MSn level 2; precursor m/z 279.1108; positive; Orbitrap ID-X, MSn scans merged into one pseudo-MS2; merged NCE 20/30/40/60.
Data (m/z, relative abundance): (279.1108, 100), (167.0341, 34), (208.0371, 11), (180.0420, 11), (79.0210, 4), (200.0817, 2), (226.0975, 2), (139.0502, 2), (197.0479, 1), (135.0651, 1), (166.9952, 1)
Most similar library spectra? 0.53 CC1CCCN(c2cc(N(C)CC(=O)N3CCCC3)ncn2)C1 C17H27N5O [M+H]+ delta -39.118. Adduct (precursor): [M+Na]+. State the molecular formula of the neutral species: C15H16N2O2. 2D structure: CC1CN(C(=O)COc2cccc3cccnc23)C1.
